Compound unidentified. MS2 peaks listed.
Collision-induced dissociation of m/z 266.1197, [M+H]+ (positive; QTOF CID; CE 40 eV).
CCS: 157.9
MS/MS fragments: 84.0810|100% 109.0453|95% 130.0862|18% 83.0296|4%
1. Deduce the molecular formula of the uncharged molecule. C14H16FNO3
2. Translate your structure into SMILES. O=C(O)C1CCCCN1C(=O)Cc1ccc(F)cc1
3. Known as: 1-[2-(4-fluorophenyl)acetyl]piperidine-2-carboxylic acid
